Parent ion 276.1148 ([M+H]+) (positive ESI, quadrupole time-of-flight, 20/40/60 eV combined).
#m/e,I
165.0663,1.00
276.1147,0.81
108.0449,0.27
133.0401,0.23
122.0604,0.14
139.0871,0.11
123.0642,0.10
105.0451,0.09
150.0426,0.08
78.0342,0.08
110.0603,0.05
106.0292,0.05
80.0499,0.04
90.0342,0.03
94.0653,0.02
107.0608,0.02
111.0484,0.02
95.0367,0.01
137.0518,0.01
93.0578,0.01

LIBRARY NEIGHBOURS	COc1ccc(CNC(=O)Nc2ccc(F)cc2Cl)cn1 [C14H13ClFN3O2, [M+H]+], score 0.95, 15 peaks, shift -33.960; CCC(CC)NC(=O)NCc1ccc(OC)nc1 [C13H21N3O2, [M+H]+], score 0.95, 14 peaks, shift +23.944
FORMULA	C14H14FN3O2
SMILES	c1(OC)ccc(CNC(=O)Nc2ccccc2F)cn1
NAME	1-(2-fluorophenyl)-3-[(6-methoxypyridin-3-yl)methyl]urea
